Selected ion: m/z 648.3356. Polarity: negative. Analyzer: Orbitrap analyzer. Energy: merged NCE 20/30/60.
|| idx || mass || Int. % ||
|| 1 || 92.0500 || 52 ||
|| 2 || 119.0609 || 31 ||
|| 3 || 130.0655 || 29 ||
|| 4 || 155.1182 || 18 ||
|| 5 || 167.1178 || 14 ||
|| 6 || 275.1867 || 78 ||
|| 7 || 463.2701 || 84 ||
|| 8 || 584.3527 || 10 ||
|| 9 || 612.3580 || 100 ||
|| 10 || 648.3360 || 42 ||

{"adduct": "[M+Cl]-", "neutral_mass": "613.3628", "formula": "C36H47N5O4", "fragments": "612.3580 C36H46N5O4-", "neutral_losses": "ClH (hydrogen chloride) to 612.3580", "rdbe": "16", "groups": "amide; alcohol; tertiary amine; benzene ring; pyridine; piperazine", "name": "indinavir", "smiles": "CC(C)(C)NC(=O)C1CN(Cc2cccnc2)CCN1CC(O)CC(Cc1ccccc1)C(=O)NC1c2ccccc2CC1O"}
